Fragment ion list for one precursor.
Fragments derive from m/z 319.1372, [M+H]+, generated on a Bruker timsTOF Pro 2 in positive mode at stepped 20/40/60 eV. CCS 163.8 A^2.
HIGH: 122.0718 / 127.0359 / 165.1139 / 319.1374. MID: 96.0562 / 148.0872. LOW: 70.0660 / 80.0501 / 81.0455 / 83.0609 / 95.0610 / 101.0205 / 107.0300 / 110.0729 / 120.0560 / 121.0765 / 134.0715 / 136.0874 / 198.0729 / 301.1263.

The [M+H]+ assignment implies a neutral mass of 319.1372 - 1.0073 = 318.1299 Da.
Taking C16H16F2N4O from the 47 candidates at 10 ppm (+2.2 ppm error, RDBE 10).
Here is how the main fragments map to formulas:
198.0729 C10H10F2NO+, loss of C6H7N3
165.1139 C8H13N4+, loss of C8H4F2O
148.0872 C8H10N3+, loss of C8H7F2NO
127.0359 C7H5F2+, loss of C9H12N4O
122.0718 C6H8N3+, loss of C10H9F2NO
83.0609 C4H7N2+, loss of C12H10F2N2O
Substructures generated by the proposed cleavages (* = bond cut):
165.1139 *N1CCN(c2cccnn2)CC1
148.0872 *CCN(CC*)c1cccnn1
127.0359 *Cc1ccc(F)c(F)c1
83.0609 *N1CCN(*)CC1
Formula C16H16F2N4O - structure O=C(Cc1ccc(F)c(F)c1)N1CCN(c2cccnn2)CC1.
